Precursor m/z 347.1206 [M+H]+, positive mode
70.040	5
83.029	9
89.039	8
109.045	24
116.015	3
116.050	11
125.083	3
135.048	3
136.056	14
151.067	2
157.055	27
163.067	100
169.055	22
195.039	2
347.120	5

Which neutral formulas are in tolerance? C10H18ClF3N6O2 (+0.4 ppm), C14H15FN8S (+2.5 ppm), C11H19FN8S2 (-7.2 ppm), C13H14F4N6O (-9.2 ppm); 89 CHNOPSFCl formulas within 10 ppm. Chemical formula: C14H15FN8S. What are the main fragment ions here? 169.055 C6H9N4S+, 157.055 C5H9N4S+, 109.045 C7H6F+. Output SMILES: Cc1ccc(F)c(-n2nnnc2CSc2nnc(N)n2C2CC2)c1. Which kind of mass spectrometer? Bruker timsTOF Pro 2. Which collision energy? stepped 20/40/60 eV. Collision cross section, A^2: 181.5.
